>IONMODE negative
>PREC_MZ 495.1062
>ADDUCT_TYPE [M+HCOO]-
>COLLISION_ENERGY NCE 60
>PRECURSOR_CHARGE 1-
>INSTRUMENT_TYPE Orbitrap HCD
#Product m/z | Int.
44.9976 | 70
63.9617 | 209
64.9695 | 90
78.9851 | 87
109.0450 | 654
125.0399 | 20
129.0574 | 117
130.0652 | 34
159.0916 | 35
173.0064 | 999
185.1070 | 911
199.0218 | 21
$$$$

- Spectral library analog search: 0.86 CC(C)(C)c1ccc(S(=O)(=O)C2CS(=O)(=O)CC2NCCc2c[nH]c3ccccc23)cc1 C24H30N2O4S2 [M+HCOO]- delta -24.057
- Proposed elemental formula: C21H23FN2O4S2
- Structure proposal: Cc1cc(S(=O)(=O)C2CS(=O)(=O)CC2NCCc2c[nH]c3ccccc23)ccc1F
